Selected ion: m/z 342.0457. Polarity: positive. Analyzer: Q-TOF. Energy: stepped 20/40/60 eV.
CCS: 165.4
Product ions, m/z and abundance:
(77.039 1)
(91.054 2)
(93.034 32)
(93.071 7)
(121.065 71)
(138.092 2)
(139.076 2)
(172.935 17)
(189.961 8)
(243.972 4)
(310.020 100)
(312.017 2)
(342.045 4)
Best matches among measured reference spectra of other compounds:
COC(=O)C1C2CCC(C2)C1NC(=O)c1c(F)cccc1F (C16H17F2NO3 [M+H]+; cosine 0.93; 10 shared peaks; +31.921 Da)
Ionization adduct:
[M+H]+
What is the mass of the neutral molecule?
341.0375
Formula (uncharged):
C13H16BrN3O3
Parent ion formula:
C13H17BrN3O3+
Major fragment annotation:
310.020 C12H13BrN3O2+; 243.972 C7H7BrN3O2+; 189.961 C4H5BrN3O+; 172.935 C4H2BrN2O+; 121.065 C8H9O+; 93.071 C7H9+; 93.034 C6H5O+
Anyone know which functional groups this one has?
ester, amide, methoxy, pyrazole, aryl bromide
Can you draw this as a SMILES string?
COC(=O)C1C2CCC(C2)C1NC(=O)c1[nH]ncc1Br
